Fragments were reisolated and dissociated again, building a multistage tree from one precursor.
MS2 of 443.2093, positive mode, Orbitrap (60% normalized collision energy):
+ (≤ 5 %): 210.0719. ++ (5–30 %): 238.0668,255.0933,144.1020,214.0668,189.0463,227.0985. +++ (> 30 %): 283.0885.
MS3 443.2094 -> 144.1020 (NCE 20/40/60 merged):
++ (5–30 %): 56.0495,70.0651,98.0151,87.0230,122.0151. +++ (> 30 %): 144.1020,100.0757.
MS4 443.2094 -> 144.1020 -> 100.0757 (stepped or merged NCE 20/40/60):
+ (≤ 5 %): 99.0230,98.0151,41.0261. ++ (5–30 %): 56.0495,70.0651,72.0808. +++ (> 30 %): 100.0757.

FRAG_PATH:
C23H28FN4O4+ -(C16H14FN3O2)-> C7H14NO2+ -(C2H4O)-> C5H10NO+
1. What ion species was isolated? [M+H]+
2. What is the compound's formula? C23H27FN4O4
3. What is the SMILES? Cc1[nH]c(C=C2C(=O)Nc3ccc(F)cc32)c(C)c1C(=O)NCC(O)CN1CCOCC1
